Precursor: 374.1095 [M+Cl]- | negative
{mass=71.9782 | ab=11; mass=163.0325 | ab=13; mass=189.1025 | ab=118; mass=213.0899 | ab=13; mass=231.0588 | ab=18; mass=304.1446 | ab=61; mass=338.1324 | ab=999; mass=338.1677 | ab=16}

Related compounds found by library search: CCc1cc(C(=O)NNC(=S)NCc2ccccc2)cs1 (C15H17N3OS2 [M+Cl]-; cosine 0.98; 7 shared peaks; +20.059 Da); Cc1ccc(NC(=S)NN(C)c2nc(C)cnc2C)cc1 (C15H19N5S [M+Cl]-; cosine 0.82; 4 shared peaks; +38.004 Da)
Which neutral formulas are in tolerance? C19H21N3OS (-1.3 ppm), C13H20F3N3O4 (-1.5 ppm), C16H19F2N3O3 (+1.9 ppm), C15H24ClF2NO3 (-3.5 ppm); 25 CHNOPSFCl formulas within 5 ppm
Chemical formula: C19H21N3OS
Report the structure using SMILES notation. Cc1ccc(C2CC2C(=O)NNC(=S)NCc2ccccc2)cc1
Instrument: Orbitrap ID-X
Energy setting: 20% (normalized)
